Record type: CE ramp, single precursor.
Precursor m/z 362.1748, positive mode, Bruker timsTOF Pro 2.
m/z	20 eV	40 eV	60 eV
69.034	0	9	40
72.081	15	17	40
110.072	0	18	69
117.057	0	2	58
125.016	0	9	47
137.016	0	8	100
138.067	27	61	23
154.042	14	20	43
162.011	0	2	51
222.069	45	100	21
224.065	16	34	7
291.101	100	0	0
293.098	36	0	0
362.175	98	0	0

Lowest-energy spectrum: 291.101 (C14H16ClN4O+) on top. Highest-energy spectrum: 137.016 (C8H6Cl+) on top.
- What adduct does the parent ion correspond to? [M+H]+
- Formula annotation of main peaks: 291.101 C14H16ClN4O+; 222.069 C12H13ClNO+; 162.011 C9H5ClN+; 154.042 C8H9ClN+; 138.067 C6H8N3O+; 137.016 C8H6Cl+; 125.016 C7H6Cl+; 117.057 C8H7N+
- What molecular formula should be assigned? C18H24ClN5O
- Structural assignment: O=C(CCCn1cncn1)NCC(c1ccccc1Cl)N1CCCC1
- State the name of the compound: N-[2-(2-chlorophenyl)-2-(pyrrolidin-1-yl)ethyl]-4-(1H-1,2,4-triazol-1-yl)butanamide
